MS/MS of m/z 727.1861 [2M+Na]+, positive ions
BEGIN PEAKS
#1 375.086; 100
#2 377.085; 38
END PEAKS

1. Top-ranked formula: C20H17ClN2O2
2. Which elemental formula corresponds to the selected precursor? C40H34Cl2N4NaO4+
3. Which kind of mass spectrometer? Bruker timsTOF Pro 2
4. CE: stepped 20/40/60 eV
5. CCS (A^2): 259.3
